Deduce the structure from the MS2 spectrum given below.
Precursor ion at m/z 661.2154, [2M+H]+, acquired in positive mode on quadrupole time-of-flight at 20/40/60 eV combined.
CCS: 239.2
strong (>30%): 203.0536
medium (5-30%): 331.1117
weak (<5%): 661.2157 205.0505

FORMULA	C17H18N2O3S
SMILES	COc1ccc(-c2ccc(CNC(=O)C3CCC(=O)N3)s2)cc1
